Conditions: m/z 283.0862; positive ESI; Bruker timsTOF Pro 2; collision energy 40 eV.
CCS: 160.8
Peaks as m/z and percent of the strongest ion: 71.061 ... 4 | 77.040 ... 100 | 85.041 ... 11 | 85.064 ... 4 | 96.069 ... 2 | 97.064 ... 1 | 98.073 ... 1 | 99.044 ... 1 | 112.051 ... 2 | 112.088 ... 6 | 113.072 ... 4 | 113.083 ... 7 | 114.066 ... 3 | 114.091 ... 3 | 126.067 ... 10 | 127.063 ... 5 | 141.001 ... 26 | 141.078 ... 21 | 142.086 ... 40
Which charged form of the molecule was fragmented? [M+H]+. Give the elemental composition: C11H14N4O3S. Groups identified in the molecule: aniline nitrogen; sulfonamide; benzene ring. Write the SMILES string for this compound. CN(C)c1noc(CNS(=O)(=O)c2ccccc2)n1.
